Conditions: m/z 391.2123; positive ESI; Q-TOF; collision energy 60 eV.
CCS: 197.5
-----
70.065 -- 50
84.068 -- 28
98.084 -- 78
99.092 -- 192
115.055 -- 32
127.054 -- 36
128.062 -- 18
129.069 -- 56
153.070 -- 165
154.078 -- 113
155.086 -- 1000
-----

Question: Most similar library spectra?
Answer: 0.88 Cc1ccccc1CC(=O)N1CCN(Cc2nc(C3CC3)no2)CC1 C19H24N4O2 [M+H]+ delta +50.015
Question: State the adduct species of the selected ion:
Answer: [M+H]+
Question: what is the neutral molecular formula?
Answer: C23H26N4O2
Question: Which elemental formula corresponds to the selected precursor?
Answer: C23H27N4O2+
Question: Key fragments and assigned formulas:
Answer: 155.086 C12H11+, 153.070 C12H9+, 99.092 C5H11N2+
Question: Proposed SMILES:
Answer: CC(C(=O)N1CCN(C)C(c2nc(C3CC3)no2)C1)c1ccc2ccccc2c1
